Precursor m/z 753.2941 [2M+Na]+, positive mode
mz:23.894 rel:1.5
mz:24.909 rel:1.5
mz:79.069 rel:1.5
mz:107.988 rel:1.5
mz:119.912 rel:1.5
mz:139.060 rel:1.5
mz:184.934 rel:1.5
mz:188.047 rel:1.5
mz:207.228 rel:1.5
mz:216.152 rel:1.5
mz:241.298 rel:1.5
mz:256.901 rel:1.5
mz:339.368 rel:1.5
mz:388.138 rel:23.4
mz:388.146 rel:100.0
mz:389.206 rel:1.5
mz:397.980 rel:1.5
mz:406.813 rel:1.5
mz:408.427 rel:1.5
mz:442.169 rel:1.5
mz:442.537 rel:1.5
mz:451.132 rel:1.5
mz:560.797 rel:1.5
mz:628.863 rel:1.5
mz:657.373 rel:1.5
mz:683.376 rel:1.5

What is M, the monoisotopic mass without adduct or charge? 365.1540. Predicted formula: C21H20FN3O2. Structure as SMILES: O=C(CCCc1nc2ccccc2c(=O)[nH]1)N1CCc2cc(F)ccc2C1. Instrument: Bruker timsTOF Pro 2. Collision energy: 20/40/60 eV combined. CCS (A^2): 263.9.
